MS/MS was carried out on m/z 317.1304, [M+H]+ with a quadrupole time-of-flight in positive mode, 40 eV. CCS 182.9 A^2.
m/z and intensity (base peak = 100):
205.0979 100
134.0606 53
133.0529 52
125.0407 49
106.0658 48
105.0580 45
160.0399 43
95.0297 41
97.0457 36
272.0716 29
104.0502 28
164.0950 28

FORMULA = C17H17FN2O3
GROUPS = amide, benzene ring, aryl fluoride
SMILES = CCNC(=O)c1cccc(NC(=O)COc2cccc(F)c2)c1
NAME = N-ethyl-3-[2-(3-fluorophenoxy)acetamido]benzamide
